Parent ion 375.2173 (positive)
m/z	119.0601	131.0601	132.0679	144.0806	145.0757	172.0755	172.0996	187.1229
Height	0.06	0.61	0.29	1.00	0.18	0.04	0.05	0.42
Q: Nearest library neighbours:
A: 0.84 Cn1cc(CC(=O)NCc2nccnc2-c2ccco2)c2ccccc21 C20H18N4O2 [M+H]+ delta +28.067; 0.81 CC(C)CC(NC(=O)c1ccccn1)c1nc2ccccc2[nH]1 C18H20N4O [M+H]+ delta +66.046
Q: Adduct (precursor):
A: [M+H]+
Q: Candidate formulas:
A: C14H32ClFN4O4 (+1.1 ppm), C23H26N4O (-1.7 ppm), C15H33ClF2N4S (+4.7 ppm), C20H27FN4O2 (-4.8 ppm); 26 CHNOPSFCl formulas within 5 ppm
Q: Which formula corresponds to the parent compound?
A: C23H26N4O
Q: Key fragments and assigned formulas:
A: 187.1229 C12H15N2+; 144.0806 C10H10N+; 131.0601 C8H7N2+
Q: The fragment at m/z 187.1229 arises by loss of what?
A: C11H12N2O
Q: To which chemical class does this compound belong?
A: Organoheterocyclic compounds > Indoles and derivatives
Q: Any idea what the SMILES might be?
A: CC(C)CC(NC(=O)Cc1cn(C)c2ccccc12)c1nc2ccccc2[nH]1
Q: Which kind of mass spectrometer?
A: Orbitrap ID-X
Q: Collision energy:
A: 60% (normalized)
